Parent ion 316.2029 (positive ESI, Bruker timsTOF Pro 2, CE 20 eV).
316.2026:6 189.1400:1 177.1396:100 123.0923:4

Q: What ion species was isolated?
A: [M+H]+
Q: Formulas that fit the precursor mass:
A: C13H28F3N3S (+0.1 ppm), C18H25N3O2 (+3.0 ppm), C8H23F2N9O2 (+4.3 ppm); 19 CHNOPSFCl formulas within 10 ppm
Q: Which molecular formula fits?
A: C18H25N3O2
Q: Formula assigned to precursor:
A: C18H26N3O2+
Q: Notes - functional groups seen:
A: amide; imidazole; alkyne
Q: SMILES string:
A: C#CCOCCC(=O)N1CC(C)(C)C1c1nccn1CC1CC1
Q: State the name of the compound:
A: 1-{2-[1-(cyclopropylmethyl)-1H-imidazol-2-yl]-3,3-dimethylazetidin-1-yl}-3-(prop-2-yn-1-yloxy)propan-1-one
